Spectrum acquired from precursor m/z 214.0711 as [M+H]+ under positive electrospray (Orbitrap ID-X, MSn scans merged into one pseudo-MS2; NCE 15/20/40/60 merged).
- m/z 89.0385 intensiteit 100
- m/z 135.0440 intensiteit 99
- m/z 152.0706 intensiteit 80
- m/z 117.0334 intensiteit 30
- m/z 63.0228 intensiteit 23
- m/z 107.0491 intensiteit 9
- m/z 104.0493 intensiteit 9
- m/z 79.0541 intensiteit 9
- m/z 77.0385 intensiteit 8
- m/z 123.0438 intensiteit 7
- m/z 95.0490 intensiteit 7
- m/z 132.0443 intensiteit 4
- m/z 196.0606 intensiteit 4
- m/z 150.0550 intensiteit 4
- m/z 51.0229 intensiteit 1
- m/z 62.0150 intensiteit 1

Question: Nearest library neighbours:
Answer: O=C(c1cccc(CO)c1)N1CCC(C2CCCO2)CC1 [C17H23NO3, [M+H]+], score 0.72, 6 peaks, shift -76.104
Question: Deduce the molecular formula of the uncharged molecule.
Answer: C9H11NO5
Question: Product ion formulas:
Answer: 152.0706 C8H10NO2+; 135.0440 C8H7O2+; 117.0334 C8H5O+; 89.0385 C7H5+; 63.0228 C5H3+
Question: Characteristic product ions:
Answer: 77.0385 = phenyl
Question: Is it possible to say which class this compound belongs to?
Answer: Amino acids, peptides, and analogues
Question: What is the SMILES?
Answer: NC(C(=O)O)C(O)c1ccc(O)c(O)c1
Question: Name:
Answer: droxidopa
